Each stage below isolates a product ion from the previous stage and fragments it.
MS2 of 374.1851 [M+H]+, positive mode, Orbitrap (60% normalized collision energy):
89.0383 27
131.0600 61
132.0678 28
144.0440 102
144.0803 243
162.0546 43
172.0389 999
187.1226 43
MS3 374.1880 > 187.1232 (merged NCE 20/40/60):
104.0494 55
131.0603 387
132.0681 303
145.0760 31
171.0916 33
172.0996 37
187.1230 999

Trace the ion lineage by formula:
C23H24N3O2+ -(C11H9NO2)-> C12H15N2+
Q: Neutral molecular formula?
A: C23H23N3O2
Q: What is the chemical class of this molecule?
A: Organoheterocyclic compounds > Isoquinolines and derivatives > Isoquinolones and derivatives
Q: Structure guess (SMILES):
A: CC(C)n1cc(C(=O)NCCc2c[nH]c3ccccc23)c2ccccc2c1=O
